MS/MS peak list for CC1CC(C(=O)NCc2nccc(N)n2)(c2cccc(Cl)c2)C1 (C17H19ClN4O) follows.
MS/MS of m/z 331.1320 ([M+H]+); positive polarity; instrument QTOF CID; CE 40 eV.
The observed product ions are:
ProductMz	relative abundance [%]	Annotation
115.0547	9	C9H7+
116.0622	8	C9H8+
125.0155	23	C7H6Cl+
125.0824	7	C5H9N4+
128.0624	13	C10H8+
129.0700	37	C10H9+
139.0313	6	C8H8Cl+
143.0857	44	C11H11+
144.0936	100	C11H12+
151.0312	50	C9H8Cl+
164.0391	5	C10H9Cl+
179.0625	78	C11H12Cl+
Collision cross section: 183.2
